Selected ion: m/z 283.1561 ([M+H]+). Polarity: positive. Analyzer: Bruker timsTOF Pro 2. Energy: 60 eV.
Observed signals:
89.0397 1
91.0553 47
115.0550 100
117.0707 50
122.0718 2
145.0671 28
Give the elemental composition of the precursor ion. C16H19N4O+
Which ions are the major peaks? 145.0671 C10H9O+, 117.0707 C9H9+, 115.0550 C9H7+, 91.0553 C7H7+
m/z 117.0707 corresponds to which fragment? C9H9+
Do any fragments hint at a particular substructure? 91.0553 = benzyl/tropylium
Anyone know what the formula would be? C16H18N4O
Substructure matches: amide; aniline nitrogen; benzene ring; pyrimidine
Structure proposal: CC(NC(=O)c1ccc2c(c1)CCC2)c1nccc(N)n1
